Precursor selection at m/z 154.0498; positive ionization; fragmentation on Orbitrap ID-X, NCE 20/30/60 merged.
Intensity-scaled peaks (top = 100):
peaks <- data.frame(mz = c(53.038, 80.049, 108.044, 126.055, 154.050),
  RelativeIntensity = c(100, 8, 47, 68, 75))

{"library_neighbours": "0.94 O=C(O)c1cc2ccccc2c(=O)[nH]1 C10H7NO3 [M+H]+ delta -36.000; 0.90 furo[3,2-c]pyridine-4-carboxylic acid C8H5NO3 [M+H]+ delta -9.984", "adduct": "[M+H]+", "neutral_mass": "153.0426", "formula": "C7H7NO3", "fragments": "126.055 C6H8NO2+, 108.044 C6H6NO+, 80.049 C5H6N+", "neutral_losses": "CO (carbon monoxide) to 126.055; CH2O2 (formic acid (or H2O + CO)) to 108.044", "smiles": "Cc1cc(C(=O)O)[nH]c(=O)c1"}
